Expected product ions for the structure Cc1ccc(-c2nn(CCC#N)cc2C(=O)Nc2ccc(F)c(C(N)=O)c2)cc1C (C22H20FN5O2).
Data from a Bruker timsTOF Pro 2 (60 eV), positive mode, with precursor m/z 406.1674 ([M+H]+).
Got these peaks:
157.090 34
169.079 37
171.093 33
172.095 59
183.092 35
199.087 100
209.092 33
255.125 43
